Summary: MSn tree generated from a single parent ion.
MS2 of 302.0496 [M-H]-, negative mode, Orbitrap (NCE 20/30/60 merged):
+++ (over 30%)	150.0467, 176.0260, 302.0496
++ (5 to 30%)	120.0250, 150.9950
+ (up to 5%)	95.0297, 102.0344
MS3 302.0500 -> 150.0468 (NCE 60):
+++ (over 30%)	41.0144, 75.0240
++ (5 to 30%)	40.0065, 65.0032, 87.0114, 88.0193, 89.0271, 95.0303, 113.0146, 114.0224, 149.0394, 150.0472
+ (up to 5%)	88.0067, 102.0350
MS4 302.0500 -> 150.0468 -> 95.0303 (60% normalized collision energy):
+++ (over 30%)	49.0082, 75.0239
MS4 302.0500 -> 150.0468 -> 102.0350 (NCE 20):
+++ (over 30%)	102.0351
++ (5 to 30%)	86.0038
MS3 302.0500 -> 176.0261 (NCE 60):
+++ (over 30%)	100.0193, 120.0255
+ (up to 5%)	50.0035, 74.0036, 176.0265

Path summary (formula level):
C15H10ClFN3O- -(C8H5ClO)-> C7H5FN3- -(CHN3)-> C6H4F-
C15H10ClFN3O- -(C8H5ClO)-> C7H5FN3- -(FHN2)-> C7H4N-
C15H10ClFN3O- -(C7H7Cl)-> C8H3FN3O-
FORMULA: C15H11ClFN3O
NAME: EDJ-MED-c8e7a002-13
SMILES: O=C(Cc1cccc(Cl)c1)Nc1n[nH]c2cccc(F)c12
